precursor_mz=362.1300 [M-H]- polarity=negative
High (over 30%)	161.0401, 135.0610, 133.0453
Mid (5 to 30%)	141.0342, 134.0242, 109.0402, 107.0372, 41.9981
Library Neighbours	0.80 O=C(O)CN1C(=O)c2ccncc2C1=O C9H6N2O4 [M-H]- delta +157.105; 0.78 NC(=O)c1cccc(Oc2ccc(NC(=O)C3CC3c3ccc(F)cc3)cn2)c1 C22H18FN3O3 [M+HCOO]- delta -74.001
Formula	C21H18FN3O2
Precursor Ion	C21H17FN3O2-
Fragments	135.0610 C9H8F-, 133.0453 C9H6F-, 107.0372 C6H5NO-
Groups	amide; benzene ring; pyrimidine; aryl fluoride
Smiles	Cc1ccnc(Oc2ccc(NC(=O)C3CC3c3ccc(F)cc3)cc2)n1
Instrument	Orbitrap ID-X
Collision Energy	60% (normalized)
